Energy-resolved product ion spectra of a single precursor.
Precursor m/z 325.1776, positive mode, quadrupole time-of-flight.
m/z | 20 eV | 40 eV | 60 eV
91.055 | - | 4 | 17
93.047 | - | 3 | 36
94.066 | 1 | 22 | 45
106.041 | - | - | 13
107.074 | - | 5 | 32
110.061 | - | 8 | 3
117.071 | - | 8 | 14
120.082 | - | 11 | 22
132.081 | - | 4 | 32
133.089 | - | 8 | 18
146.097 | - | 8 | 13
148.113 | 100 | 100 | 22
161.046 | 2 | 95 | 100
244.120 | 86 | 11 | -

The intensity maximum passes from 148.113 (C10H14N+) at low energy to 161.046 (C7H5N4O+) at high energy.
Adduct	[M+H]+
Formula	C17H20N6O
Smiles	Cc1ccnc2nc(C(=O)N3CCCCC3c3cccn3C)nn12
